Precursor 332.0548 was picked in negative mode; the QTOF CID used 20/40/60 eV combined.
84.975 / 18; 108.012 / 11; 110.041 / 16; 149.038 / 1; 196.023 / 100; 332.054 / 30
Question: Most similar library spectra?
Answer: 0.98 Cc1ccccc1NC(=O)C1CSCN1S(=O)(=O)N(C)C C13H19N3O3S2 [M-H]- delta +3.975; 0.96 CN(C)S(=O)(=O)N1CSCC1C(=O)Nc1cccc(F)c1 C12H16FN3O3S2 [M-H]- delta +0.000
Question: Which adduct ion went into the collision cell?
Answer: [M-H]-
Question: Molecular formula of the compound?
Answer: C12H16FN3O3S2
Question: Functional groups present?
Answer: amide, sulfonamide, thioether, benzene ring, aryl fluoride
Question: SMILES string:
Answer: CN(C)S(=O)(=O)N1CSCC1C(=O)Nc1ccc(F)cc1
